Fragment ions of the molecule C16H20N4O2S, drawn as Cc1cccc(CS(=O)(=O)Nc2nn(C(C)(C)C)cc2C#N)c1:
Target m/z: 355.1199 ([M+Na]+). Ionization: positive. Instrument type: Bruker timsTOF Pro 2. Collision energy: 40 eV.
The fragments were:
77.038[5] | 79.054[8] | 103.056[2] | 105.070[100] | 130.028[4]
161.098[9] | 186.088[26]
Collision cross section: 187.4
